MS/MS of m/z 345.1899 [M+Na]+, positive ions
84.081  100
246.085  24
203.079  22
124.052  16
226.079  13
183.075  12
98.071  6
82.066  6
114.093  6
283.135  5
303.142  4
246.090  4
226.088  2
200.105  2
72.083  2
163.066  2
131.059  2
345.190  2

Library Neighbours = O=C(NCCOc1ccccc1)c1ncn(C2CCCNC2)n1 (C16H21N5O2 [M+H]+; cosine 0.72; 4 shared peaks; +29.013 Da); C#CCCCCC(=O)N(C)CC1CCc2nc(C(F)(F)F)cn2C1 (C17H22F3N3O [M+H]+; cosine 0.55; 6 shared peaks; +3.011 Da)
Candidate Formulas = C16H26N4O3 (+0.6 ppm), C16H34O2S2 (+2.0 ppm), C9H23FN10O2 (+5.4 ppm), C16H29ClF2N2 (+6.0 ppm); 18 CHNOPSFCl formulas within 10 ppm
Formula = C16H26N4O3
Fragments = 124.052 C5H6N3O+; 98.071 C4H8N3+; 84.081 C5H10N+
Smiles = C(CC)c1nc(CN2CC(OC)CC2C(=O)N2CCCC2)no1
Name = 3-{[(2S,4S)-4-methoxy-2-(pyrrolidine-1-carbonyl)pyrrolidin-1-yl]methyl}-5-propyl-1,2,4-oxadiazole
Instrument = Bruker timsTOF Pro 2
Collision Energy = 40 eV
Ccs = 182.9
